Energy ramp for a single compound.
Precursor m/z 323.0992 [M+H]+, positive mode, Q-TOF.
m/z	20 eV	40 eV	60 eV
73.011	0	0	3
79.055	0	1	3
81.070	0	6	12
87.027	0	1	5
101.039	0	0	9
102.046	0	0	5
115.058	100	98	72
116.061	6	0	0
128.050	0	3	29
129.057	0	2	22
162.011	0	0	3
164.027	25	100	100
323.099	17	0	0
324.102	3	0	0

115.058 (C6H11S+) dominates at low energy and 164.027 (C9H7ClN+) at high energy.
1. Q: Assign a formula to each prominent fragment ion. 164.027 C9H7ClN+; 129.057 C9H7N+; 128.050 C9H6N+; 115.058 C6H11S+; 81.070 C6H9+
2. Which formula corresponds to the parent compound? C16H19ClN2OS
3. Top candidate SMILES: c1(Cl)ccc2[nH]cc(CC(=O)NCC3CCSCC3)c2c1
4. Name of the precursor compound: 2-(5-chloro-1H-indol-3-yl)-N-[(thian-4-yl)methyl]acetamide
